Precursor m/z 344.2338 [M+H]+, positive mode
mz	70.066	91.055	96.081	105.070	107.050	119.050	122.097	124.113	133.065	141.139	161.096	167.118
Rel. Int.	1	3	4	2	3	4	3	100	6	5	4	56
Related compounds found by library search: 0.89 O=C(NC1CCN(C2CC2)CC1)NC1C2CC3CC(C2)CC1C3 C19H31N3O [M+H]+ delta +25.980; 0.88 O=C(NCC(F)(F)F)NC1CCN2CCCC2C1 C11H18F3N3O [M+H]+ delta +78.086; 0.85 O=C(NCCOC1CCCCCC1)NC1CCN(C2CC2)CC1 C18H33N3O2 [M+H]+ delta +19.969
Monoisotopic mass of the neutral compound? 343.2260
Elemental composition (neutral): C20H29N3O2
Characteristic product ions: 91.055 = benzyl/tropylium
Contained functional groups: tertiary amine; urea; benzene ring; piperidine; pyrrolidine
Name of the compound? 1-[(2-cyclobutoxyphenyl)methyl]-3-(octahydroindolizin-7-yl)urea
Compound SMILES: O=C(NCc1ccccc1OC1CCC1)NC1CCN2CCCC2C1
Instrument: Bruker timsTOF Pro 2
CE: 40 eV
Collision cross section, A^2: 184.3
